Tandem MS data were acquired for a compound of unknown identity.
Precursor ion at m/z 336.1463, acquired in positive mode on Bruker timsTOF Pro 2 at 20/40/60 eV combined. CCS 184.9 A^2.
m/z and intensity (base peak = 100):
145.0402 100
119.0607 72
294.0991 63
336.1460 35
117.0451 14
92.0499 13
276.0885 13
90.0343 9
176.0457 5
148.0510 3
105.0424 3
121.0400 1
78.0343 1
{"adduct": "[M+H]+", "formula": "C18H17N5O2", "name": "N-[3-(furan-2-yl)-1-(propan-2-yl)-1H-pyrazol-5-yl]pyrazolo[1,5-a]pyridine-3-carboxamide", "smiles": "CC(C)n1nc(-c2ccco2)cc1NC(=O)c1cnn2ccccc12"}
